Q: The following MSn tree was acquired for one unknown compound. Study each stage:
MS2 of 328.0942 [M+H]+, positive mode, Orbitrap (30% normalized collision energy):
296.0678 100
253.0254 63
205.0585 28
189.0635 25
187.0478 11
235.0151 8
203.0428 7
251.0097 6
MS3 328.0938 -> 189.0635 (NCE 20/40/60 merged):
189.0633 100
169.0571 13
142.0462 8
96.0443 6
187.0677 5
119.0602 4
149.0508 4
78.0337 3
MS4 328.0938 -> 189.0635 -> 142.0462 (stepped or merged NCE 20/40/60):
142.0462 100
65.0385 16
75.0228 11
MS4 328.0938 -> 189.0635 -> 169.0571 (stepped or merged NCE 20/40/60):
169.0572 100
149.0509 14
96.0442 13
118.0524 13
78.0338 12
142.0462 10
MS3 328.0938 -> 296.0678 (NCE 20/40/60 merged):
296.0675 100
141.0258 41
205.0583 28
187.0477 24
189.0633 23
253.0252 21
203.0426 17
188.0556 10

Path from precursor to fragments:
C11H17F3N3O3S+ -(C3H9NO3S)-> C8H8F3N2+ -(CH2FN)-> C7H6F2N+
C11H17F3N3O3S+ -(C3H9NO3S)-> C8H8F3N2+ -(FH)-> C8H7F2N2+
C11H17F3N3O3S+ -(CH4O)-> C10H13F3N3O2S+
formula	C11H16F3N3O3S
smiles	CCNS(=O)(=O)c1ccc(C(F)(F)F)nc1NCCOC
